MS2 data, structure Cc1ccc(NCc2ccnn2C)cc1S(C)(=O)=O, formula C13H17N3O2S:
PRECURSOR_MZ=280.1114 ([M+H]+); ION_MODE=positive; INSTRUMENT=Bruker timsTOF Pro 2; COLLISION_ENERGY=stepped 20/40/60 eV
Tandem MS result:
strong (>30%): 95.061 [C5H7N2+] 280.112 [C13H18N3O2S+]
medium (5-30%): 83.060 [C4H7N2+] 119.073 [C8H9N+] 198.059 [C9H12NO2S+]
weak (<5%): 90.046 [C7H6+] 91.054 [C7H7+] 118.065 [C8H8N+]
